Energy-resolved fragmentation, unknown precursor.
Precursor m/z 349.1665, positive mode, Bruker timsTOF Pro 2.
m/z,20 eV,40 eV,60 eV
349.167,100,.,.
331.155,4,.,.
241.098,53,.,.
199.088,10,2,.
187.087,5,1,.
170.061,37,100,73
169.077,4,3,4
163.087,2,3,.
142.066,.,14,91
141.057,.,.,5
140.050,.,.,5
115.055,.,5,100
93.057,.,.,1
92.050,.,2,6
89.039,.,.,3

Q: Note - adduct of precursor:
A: [M+H]+
Q: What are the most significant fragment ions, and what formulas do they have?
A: 241.098 C14H13N2O2+; 199.088 C12H11N2O+; 170.061 C11H8NO+; 142.066 C10H8N+
Q: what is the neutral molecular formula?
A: C20H20N4O2
Q: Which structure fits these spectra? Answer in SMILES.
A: Cc1ccc2cccc(C(=O)NCCC(=O)NCc3cccnc3)c2n1
